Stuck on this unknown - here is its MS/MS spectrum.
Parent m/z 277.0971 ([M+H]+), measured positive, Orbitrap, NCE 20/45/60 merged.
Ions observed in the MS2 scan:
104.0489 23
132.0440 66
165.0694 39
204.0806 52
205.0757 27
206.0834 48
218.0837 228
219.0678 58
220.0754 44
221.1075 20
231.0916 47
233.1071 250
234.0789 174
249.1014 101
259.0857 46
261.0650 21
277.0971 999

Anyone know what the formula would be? C17H12N2O2
Best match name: Meisoindigo
Output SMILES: c12ccccc1n(C)c(O)c2C1=c2ccccc2=NC1=O
